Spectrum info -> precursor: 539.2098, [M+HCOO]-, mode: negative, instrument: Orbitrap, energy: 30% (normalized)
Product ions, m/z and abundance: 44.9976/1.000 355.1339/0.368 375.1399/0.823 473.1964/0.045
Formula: C26H32F2O7
Precursor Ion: C27H33F2O9-
Fragments: 473.1964 C26H30FO7-, 44.9976 CHO2-
Class: Pregnane steroids
Groups: ester; ketone; alcohol; steroid-type tetracycle
Name: fluocinonide
Smiles: C1=C2C(F)CC3C4CC5OC(C)(C)OC5(C(=O)COC(C)=O)C4(C)CC(O)C3(F)C2(C)C=CC1=O
